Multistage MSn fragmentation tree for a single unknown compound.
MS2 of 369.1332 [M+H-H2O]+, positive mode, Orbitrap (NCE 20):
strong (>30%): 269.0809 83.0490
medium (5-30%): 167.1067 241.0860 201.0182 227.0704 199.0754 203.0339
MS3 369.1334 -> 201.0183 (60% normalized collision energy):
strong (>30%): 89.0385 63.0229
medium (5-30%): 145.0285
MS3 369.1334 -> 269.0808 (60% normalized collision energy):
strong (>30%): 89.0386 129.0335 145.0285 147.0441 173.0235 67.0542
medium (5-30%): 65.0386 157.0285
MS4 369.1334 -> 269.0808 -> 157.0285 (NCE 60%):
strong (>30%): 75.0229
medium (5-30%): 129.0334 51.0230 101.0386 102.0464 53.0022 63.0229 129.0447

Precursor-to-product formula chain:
C21H21O6+ -(C10H16O2)-> C11H5O4+
C21H21O6+ -(C5H8O2)-> C16H13O4+ -(C6H8O2)-> C10H5O2+
Formula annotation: C21H22O7. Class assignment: Phenylpropanoids and polyketides > Coumarins and derivatives > Furanocoumarins. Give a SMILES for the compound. CC=C(C)C(=O)OC(C)(C)C(O)COc1c2occc2cc2ccc(=O)oc12.
